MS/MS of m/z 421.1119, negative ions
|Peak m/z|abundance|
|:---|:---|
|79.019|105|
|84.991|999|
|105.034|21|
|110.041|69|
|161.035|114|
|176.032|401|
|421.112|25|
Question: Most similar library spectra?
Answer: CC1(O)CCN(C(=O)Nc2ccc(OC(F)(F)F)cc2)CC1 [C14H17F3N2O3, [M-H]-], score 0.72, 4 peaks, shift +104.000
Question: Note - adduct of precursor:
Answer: [M-H]-
Question: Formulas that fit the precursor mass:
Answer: C13H18F3N8O3P (0.0 ppm), C16H18N6O8 (+1.3 ppm), C19H17F3N4O4 (-2.4 ppm), C17H16F6N4O2 (+3.4 ppm); 117 CHNOPSFCl formulas within 5 ppm
Question: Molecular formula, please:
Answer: C19H17F3N4O4
Question: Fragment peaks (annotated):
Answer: 161.035 C8H5N2O2-, 84.991 CF3O-
Question: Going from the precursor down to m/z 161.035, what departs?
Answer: C11H11F3N2O2
Question: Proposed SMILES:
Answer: O=C(NCCCn1nc(-c2ccco2)ccc1=O)Nc1ccc(OC(F)(F)F)cc1
Question: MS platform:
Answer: Orbitrap ID-X, MSn scans merged into one pseudo-MS2
Question: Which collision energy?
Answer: NCE 15/20/30/40/60 merged
